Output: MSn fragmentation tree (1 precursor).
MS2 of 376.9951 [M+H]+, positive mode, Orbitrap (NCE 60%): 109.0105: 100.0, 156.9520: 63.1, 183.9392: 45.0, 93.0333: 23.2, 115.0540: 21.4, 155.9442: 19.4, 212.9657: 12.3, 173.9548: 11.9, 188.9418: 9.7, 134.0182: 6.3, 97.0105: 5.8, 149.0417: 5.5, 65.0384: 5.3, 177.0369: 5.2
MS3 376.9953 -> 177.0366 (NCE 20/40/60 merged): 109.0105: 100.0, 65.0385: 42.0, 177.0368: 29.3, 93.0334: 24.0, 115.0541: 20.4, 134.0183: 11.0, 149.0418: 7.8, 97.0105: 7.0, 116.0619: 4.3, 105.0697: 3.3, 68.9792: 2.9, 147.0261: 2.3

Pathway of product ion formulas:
C16H14BrN2O2S+ -(C6H5BrN2O)-> C10H9OS+
FORMULA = C16H13BrN2O2S
SMILES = O=C(NCC(c1ccsc1)c1ccco1)c1cncc(Br)c1
